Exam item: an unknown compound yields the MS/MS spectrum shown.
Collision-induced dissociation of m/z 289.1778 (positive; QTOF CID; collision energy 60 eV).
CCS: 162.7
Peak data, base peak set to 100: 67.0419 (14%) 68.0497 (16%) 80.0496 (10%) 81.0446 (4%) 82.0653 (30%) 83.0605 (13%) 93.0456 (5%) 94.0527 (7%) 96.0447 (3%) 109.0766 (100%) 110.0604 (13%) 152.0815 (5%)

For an [M+H]+ ion, the uncharged species has mass 289.1778 - 1.0073 = 288.1705 Da.
Mass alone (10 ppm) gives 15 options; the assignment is C14H20N6O, error +2.3 ppm, RDBE 8.
Consistent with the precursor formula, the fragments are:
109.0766 C6H9N2+, loss of C8H12N4O
83.0605 C4H7N2+, loss of C10H14N4O
82.0653 C5H8N+, loss of C9H13N5O
68.0497 C4H6N+, loss of C10H15N5O
67.0419 C4H5N+, loss of C10H16N5O
Likely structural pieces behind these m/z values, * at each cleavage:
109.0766 *CCc1cnn(C)c1
83.0605 *c1cnn(C)c1
82.0653 *CN1CCC(*)C1
68.0497 *C1CCN(*)C1
We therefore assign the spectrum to Cn1cc(CCN2CCC(c3cc(O)nc(N)n3)C2)cn1, a compound of formula C14H20N6O.
